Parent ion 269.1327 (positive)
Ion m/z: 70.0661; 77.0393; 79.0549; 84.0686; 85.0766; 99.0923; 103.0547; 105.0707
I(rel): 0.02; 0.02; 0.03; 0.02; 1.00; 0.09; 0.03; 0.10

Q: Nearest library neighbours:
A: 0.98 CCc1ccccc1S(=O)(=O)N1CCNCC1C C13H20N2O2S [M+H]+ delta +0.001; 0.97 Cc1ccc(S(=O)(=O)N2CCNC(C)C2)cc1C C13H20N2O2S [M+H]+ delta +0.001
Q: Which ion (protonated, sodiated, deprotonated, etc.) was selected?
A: [M+H]+
Q: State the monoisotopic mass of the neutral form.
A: 268.1245
Q: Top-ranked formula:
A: C13H20N2O2S
Q: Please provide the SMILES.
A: C1C(C)NCCN1S(=O)(=O)c1ccc(CC)cc1
Q: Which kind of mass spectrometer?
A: Bruker timsTOF Pro 2
Q: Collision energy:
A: 40 eV
Q: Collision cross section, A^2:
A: 163.0
